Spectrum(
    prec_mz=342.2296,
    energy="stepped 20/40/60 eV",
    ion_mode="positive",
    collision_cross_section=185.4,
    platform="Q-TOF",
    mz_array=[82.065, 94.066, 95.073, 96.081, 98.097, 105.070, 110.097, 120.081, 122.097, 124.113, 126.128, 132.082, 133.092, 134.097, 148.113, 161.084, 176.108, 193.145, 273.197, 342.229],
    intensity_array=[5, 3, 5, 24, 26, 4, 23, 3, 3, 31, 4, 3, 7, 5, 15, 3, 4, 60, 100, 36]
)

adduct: [M+H]+
fragments: 273.197 C17H25N2O+, 193.145 C10H17N4+, 124.113 C8H14N+, 98.097 C6H12N+, 96.081 C6H10N+
formula: C19H27N5O
rdbe: 9
groups: amide, tertiary amine, benzene ring, piperidine
smiles: Cc1cccc(C)c1NC(=O)C(C)N1CCC(Cn2ccnn2)CC1
